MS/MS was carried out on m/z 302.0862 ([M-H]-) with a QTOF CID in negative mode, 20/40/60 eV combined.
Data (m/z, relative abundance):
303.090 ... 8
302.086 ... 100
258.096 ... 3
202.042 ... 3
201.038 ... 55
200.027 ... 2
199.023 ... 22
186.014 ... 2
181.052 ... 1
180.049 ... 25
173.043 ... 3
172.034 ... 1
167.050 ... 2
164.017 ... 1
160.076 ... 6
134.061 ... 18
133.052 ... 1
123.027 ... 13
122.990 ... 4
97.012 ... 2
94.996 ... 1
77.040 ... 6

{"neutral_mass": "303.0929", "precursor_ion": "C16H16NO3S-", "fragments": "258.096 C15H16NOS-, 180.049 C9H10NOS-, 160.076 C10H10NO-, 134.061 C8H8NO-, 123.027 C7H7S-, 77.040 C6H5-", "neutral_losses": "CO2 (carbon dioxide) to 258.096", "formula": "C16H17NO3S", "rdbe": "9", "groups": "carboxylic acid; amide; benzene ring; thiophene", "smiles": "CC(Cc1ccsc1)N(C)C(=O)c1cccc(C(=O)O)c1", "name": "3-{methyl[1-(thiophen-3-yl)propan-2-yl]carbamoyl}benzoic acid"}
